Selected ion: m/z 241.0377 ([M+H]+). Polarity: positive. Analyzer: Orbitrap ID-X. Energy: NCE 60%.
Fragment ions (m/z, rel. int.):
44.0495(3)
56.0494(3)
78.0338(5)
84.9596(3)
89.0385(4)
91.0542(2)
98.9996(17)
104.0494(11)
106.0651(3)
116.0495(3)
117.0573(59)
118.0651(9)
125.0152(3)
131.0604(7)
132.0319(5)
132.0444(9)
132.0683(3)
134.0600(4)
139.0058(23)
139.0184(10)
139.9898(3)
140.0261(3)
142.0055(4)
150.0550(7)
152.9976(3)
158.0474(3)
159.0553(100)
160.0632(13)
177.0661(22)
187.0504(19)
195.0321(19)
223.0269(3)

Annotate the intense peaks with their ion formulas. 195.0321 C9H8ClN2O+; 177.0661 C9H9N2O2+; 159.0553 C9H7N2O+; 139.0058 C6H4ClN2+; 117.0573 C8H7N+
Fragment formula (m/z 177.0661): C9H9N2O2+
Formula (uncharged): C10H9ClN2O3
Give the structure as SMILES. O=C(O)c1ccc(Cl)c(N2CCNC2=O)c1
